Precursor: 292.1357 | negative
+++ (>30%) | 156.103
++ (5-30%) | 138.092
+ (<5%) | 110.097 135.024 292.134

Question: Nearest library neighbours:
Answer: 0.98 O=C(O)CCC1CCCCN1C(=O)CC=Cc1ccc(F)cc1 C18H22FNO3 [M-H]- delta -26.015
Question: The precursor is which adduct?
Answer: [M-H]-
Question: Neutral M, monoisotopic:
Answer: 293.1427
Question: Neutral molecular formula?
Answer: C16H20FNO3
Question: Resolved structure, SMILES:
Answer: O=C(O)CCC1CCCCN1C(=O)Cc1ccc(F)cc1
Question: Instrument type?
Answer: Bruker timsTOF Pro 2
Question: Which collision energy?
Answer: stepped 20/40/60 eV
Question: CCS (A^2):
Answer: 178.2
